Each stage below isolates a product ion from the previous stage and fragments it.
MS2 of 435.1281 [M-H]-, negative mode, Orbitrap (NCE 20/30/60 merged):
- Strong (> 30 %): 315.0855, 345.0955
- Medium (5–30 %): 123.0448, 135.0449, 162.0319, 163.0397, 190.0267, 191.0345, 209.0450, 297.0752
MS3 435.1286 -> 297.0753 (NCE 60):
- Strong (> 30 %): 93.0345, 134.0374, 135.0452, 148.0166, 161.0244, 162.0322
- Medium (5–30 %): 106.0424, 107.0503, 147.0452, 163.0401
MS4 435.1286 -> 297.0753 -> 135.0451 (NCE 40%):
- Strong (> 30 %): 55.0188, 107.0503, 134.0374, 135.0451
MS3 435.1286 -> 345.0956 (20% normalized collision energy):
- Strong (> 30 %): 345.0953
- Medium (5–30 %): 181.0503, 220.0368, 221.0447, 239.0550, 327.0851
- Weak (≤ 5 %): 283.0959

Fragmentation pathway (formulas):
C21H23O10- -(C4H10O5)-> C17H13O5- -(C9H6O3)-> C8H7O2-
C21H23O10- -(C3H6O3)-> C18H17O7-
formula	C21H24O10
np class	Shikimates and Phenylpropanoids; Flavonoids
name	Coatlin A
smiles	c1(CC(O)C(=O)c2ccc(O)c(C3OC(CO)C(O)C(O)C3O)c2O)ccc(O)cc1
